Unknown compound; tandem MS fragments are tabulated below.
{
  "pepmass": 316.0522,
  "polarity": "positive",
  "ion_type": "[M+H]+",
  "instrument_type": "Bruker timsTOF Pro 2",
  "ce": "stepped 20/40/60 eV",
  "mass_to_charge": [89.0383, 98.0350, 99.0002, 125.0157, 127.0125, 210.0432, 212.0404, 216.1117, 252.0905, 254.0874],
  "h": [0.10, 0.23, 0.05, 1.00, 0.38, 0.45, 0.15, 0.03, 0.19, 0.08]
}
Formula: C12H14ClN3O3S
Smiles: CCCn1c(O)nnc1S(=O)(=O)Cc1ccc(Cl)cc1
